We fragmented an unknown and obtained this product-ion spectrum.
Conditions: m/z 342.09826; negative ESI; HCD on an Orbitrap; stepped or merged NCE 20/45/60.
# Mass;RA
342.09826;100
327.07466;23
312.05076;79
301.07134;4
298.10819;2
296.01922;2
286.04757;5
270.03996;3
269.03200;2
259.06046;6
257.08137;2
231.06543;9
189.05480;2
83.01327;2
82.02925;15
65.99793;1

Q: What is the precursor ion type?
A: [M-H]-
Q: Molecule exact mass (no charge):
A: 343.1056
Q: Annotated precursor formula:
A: C18H16NO6-
Q: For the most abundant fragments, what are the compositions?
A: 327.07466 C17H13NO6-; 312.05076 C16H10NO6-; 286.04757 C15H10O6-; 259.06046 C14H11O5-; 231.06543 C13H11O4-; 82.02925 C4H4NO-
Q: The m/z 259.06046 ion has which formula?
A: C14H11O5-
Q: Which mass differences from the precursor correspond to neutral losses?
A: CH3 (a methyl radical) to 327.07466
Q: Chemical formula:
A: C18H17NO6
Q: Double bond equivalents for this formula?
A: 11
Q: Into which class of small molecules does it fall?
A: Benzene and substituted derivatives
Q: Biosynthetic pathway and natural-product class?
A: Polyketides; Aromatic polyketides; Usnic acid and derivatives
Q: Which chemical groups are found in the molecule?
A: ketone; phenol; benzene ring
Q: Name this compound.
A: Usenamine A
Q: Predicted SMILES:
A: CC(=O)c1c(O)c(C)c(O)c2c1OC1=CC(=O)C(=C(C)N)C(=O)C12C
Q: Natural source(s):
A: Dolichousnea longissima
